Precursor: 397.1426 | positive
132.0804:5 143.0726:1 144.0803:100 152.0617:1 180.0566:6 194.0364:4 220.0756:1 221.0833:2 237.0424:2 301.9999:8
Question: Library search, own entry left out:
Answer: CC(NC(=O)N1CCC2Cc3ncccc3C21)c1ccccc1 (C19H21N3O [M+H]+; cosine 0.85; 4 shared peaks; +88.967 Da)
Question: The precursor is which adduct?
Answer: [M+H]+
Question: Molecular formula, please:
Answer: C21H21ClN4O2
Question: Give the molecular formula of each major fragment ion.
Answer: 194.0364 C10H9ClNO+; 144.0803 C10H10N+; 132.0804 C9H10N+
Question: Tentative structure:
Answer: Cc1cc2cc(CNC(=O)NC3CC(=O)N(c4ccc(Cl)cc4)C3)ccc2[nH]1
Question: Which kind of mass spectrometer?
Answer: Orbitrap ID-X
Question: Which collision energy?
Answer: NCE 60%
